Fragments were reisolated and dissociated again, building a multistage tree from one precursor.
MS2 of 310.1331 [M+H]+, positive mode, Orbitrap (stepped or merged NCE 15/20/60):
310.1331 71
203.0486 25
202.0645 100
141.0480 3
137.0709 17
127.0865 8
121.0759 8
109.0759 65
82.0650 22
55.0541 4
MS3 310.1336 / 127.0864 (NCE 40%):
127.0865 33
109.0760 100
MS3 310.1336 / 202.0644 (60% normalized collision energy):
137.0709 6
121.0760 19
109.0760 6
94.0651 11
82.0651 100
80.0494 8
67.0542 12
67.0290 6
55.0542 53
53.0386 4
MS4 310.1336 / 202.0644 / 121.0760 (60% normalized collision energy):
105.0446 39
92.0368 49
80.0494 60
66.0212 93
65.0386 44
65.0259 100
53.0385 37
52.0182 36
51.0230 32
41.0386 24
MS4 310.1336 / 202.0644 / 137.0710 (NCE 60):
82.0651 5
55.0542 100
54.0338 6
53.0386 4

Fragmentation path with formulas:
C13H20N5O2S+, minus C6H8N2 gives C7H12N3O2S+, minus H3NO2S gives C7H9N2+
What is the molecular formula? C13H19N5O2S. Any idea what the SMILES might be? O=S(=O)(NCc1cc(CC)n[nH]1)c1cn2c(n1)CCCC2.
